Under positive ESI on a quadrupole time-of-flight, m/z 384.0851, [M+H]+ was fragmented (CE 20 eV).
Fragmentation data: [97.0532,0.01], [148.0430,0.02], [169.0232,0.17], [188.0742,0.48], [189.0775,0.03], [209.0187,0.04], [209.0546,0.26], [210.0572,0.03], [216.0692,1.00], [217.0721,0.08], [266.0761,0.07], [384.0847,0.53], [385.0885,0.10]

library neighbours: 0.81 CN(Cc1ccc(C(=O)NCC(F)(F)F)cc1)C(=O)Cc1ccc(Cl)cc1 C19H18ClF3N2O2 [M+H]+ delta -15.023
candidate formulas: C16H18FN3O3S2 (+1.2 ppm), C8H17ClF3N7O3S (+6.3 ppm), C8H21Cl2FN7O3P (-6.9 ppm), C24H9N5O (-7.5 ppm); 158 CHNOPSFCl formulas within 10 ppm
formula: C16H18FN3O3S2
fragments: 216.0692 C9H14NO3S+, 188.0742 C8H14NO2S+, 169.0232 C7H6FN2S+
smiles: O=C(CN(C1CC1)C1CCS(=O)(=O)C1)Nc1nc2ccc(F)cc2s1
